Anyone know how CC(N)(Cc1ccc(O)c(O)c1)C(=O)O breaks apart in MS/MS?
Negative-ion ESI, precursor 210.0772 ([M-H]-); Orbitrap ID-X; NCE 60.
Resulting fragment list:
149.0604  100 <C9H9O2->, 109.0290  80 <C6H5O2->, 148.0526  66 <C9H8O2->, 122.0369  36 <C7H6O2->, 123.0447  33 <C7H7O2->, 86.0243  27 <C3H4NO2->, 108.0211  21 <C6H4O2->, 147.0448  13 <C9H7O2->, 93.0342  12 <C6H5O->, 133.0289  10 <C8H5O2->, 106.0418  7 <C7H6O->, 95.0499  7 <C6H7O->, 81.0342  6 <C5H5O->, 121.0287  6 <C7H5O2->, 121.0656  6 <C8H9O->
